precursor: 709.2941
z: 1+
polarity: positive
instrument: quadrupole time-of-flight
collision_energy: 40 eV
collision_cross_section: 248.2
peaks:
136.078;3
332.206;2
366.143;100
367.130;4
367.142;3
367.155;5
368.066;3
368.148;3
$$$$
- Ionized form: [2M+Na]+
- Neutral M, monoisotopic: 343.1532
- Formula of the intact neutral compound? C18H21N3O4
- Parent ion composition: C36H42N6NaO8+
- Fragment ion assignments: 366.143 C18H21N3NaO4+
- Propose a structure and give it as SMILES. Cc1noc(C2CCCN(C(=O)Cc3ccc4c(c3)OCCO4)C2)n1
- Compound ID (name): 2-(2,3-dihydro-1,4-benzodioxin-6-yl)-1-[3-(3-methyl-1,2,4-oxadiazol-5-yl)piperidin-1-yl]ethan-1-one
